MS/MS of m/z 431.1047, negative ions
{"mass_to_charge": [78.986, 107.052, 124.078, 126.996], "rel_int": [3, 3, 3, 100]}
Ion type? [M+HCOO]-
Formula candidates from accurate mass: C17H23ClN2O4S (-0.5 ppm), C15H17ClF2N6O2 (-1.2 ppm), C14H21ClF6O3 (-4.8 ppm), C19H11FN8O (+6.5 ppm), C14H24Cl2F4O3 (+6.8 ppm); 164 CHNOPSFCl formulas within 10 ppm
Formula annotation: C17H23ClN2O4S
Can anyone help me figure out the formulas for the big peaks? 126.996 C6H4ClO-; 78.986 CH3O2S-
Elucidated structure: CS(=O)(=O)CC1(CNC(=O)N2CCC(Oc3cccc(Cl)c3)C2)CC1
Instrument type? Bruker timsTOF Pro 2
Energy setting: 60 eV
CCS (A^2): 201.1
